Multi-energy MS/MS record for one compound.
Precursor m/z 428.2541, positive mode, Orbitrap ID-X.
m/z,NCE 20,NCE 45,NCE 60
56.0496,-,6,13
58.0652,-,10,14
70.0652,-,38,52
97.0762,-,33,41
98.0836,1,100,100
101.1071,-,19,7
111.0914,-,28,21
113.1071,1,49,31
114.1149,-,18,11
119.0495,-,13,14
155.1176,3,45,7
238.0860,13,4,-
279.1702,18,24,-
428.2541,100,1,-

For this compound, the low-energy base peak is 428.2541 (C24H34N3O4+) and the high-energy base peak is 98.0836 (C5H10N2+).
adduct: [M+H]+
formula: C24H33N3O4
name: ranolazine
smiles: COc1ccccc1OCC(O)CN1CCN(CC(=O)Nc2c(C)cccc2C)CC1
